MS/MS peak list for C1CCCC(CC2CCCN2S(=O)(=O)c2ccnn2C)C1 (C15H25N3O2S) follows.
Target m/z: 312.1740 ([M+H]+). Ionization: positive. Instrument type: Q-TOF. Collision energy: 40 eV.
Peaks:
big peaks, 30-100%: 83.0605 / 145.0072 / 162.0337 / 174.0336 / 312.1746. mid-size peaks, 5-30%: 95.0856 / 82.0528 / 81.0697 / 147.0224 / 70.0652 / 134.0274 / 81.0446 / 109.1016 / 97.0402 / 67.0545. small peaks, 0-5%: 79.0542 / 147.0042 / 176.0301 / 164.0294 / 230.0966.
Collision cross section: 177.2
